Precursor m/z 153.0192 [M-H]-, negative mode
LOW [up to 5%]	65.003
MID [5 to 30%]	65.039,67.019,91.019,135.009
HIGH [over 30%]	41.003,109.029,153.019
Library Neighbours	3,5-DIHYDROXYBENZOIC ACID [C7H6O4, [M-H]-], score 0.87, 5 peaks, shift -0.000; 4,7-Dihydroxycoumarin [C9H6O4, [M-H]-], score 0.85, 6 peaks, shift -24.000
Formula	C7H6O4
Class	Benzene and substituted derivatives / Benzoic acids and derivatives
Smiles	O=C(O)c1c(O)cccc1O
Name	2,6-DIHYDROXYBENZOIC ACID
Reported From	Olea europaea
Instrument	Orbitrap ID-X
Collision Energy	stepped or merged NCE 20/30/60
